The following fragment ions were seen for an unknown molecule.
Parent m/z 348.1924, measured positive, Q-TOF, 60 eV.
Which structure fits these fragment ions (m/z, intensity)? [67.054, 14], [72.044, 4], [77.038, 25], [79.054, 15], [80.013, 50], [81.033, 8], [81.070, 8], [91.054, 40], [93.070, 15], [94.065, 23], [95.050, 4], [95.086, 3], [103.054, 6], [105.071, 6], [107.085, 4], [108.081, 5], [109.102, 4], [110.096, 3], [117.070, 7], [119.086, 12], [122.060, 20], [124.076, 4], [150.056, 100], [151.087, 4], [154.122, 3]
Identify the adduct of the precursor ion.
[M+H]+
What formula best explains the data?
C18H25N3O4
List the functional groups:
amide; piperidine
Can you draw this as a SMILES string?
NC(=O)C1CCC(C2CCN(C(=O)c3onc4c3CCCC4)CC2)O1
